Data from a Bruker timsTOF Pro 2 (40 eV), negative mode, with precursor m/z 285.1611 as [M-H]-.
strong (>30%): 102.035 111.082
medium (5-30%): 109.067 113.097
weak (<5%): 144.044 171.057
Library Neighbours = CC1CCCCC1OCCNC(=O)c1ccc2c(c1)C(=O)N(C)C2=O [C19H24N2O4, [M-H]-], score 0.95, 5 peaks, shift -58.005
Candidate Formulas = C17H22N2O2 (+0.9 ppm), C14H26ClF3 (+3.0 ppm), C12H23ClN6 (+3.9 ppm), C16H27ClO2 (-5.5 ppm), C11H24F2N2O4 (-7.1 ppm); 16 CHNOPSFCl formulas within 10 ppm
Formula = C17H22N2O2
Rdbe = 8
Name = 4-cyano-N-{2-[(2-methylcyclohexyl)oxy]ethyl}benzamide
Smiles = CC1CCCCC1OCCNC(=O)c1ccc(C#N)cc1
